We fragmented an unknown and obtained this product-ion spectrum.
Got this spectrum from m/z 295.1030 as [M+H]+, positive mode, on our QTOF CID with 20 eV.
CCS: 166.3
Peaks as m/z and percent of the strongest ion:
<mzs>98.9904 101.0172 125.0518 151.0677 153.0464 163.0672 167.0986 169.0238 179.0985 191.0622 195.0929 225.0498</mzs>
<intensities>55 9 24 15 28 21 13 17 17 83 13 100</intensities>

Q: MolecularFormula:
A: C13H15FN4OS
Q: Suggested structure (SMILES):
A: Cc1nnsc1C(=O)Nc1ccc(F)cc1NC(C)C
